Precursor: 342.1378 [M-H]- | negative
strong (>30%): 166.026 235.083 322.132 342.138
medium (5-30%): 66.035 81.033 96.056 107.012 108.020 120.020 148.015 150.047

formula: C14H19F2N5O3
fragments: 322.132 C14H17FN5O3-, 235.083 C10H11N4O3-, 148.015 C6H2N3O2-, 120.020 C5H2N3O-, 108.020 C4H2N3O-, 107.012 C4HN3O-, 81.033 C3H3N3-, 66.035 C4H4N-
smiles: O=C(Cn1cc(NC(=O)N2CCC(F)(F)C2)cn1)N1CCOCC1
instrument: Orbitrap ID-X
collision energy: stepped or merged NCE 20/30/60
